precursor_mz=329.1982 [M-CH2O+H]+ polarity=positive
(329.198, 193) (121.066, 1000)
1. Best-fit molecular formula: C19H26N4O3
2. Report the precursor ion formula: C18H25N4O2+
3. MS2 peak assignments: 121.066 C8H9O+
4. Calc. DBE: 9
5. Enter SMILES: C1(CNC(C)c2ccc3c(c2)OCO3)OCCN(C)C1c1cncn1C
6. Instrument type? Bruker timsTOF Pro 2
7. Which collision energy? 20 eV
8. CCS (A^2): 180.0
